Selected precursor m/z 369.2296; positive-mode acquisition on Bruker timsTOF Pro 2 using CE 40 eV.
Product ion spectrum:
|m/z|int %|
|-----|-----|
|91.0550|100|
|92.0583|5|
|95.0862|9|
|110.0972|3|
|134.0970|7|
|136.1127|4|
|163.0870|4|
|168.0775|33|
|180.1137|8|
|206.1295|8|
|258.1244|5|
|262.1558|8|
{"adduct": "[M+H]+", "fragments": "168.0775 C7H10N3O2+; 95.0862 C7H11+; 91.0550 C7H7+", "formula": "C21H28N4O2", "smiles": "CCc1nc(C(=O)N2CCN(Cc3ccccc3)C3(CCCCC3)C2)no1"}
